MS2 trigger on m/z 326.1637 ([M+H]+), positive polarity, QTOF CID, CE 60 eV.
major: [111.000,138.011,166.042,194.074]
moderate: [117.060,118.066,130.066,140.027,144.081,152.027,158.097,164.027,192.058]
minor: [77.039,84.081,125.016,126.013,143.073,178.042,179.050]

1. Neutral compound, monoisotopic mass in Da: 325.1557
2. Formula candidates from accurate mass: C9H24ClN9S (+0.1 ppm), C16H24ClN3O2 (+2.2 ppm), C12H17F2N9 (-3.3 ppm), C14H28FNO2S2 (+5.8 ppm), C9H23N7O4S (+9.8 ppm); 31 CHNOPSFCl formulas within 10 ppm
3. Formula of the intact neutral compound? C16H24ClN3O2
4. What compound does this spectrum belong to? 1-[1-(2-chlorophenyl)piperidin-3-yl]-3-(2-hydroxy-2-methylpropyl)urea
5. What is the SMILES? CC(C)(O)CNC(=O)NC1CCCN(c2ccccc2Cl)C1
